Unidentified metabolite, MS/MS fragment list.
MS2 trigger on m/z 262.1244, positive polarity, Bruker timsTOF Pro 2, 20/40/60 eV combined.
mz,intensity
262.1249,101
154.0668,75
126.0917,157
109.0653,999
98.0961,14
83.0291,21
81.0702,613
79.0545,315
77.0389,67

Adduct [M+H-CH3OH]+ -> M = 262.1244 + 31.0189 = 293.1433 Da
The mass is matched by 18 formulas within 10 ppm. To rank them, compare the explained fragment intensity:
C13H21F2NO4 -1.8 ppm, 100%
C16H20FNO3 +2.1 ppm, 100%
C9H17F2N7O2 +7.4 ppm, 100%
C11H23N3O4S +8.2 ppm, 100%
Fragment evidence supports C16H20FNO3 and C13H21F2NO4 equally; accepted formula C16H20FNO3 at +2.1 ppm with RDBE 7.
Assign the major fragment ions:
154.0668 C8H9FNO+, loss of C7H8O
126.0917 C7H12NO+, loss of C8H5FO
109.0653 C7H9O+, loss of C8H8FNO
81.0702 C6H9+, loss of C9H8FNO2
79.0545 C6H7+, loss of C9H10FNO2
So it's COC(=O)C1CCCCC1NC(=O)Cc1ccccc1F, which fits C16H20FNO3.
